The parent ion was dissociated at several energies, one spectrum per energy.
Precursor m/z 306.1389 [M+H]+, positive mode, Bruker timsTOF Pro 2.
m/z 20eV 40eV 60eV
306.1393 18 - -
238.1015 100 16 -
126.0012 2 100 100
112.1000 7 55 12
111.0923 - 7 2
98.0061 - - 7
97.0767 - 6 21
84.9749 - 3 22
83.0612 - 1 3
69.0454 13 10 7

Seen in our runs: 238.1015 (C11H16N3OS+) tops the low-energy scan, 126.0012 (C5H4NOS+) tops the high-energy scan.
1. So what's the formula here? C14H19N5OS
2. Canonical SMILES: CCN1CCN(C(=O)c2csnc2C)CC1c1ncc[nH]1
